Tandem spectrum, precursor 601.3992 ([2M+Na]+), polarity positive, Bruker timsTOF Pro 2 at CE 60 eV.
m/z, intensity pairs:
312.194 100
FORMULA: C18H27NO2
